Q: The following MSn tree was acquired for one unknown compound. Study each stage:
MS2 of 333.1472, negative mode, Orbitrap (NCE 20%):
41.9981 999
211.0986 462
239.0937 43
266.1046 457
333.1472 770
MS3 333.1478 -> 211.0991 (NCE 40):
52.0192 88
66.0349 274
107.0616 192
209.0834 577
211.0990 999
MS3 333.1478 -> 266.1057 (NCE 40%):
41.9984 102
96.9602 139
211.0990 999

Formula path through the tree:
C18H17N6O- -(C6H6N2O)-> C12H11N4-
Adduct	[M-H]-
Formula	C18H18N6O
Smiles	c1cncc(-c2nc3c(c(NCc4nc(C5CC5)no4)n2)CCC3)c1
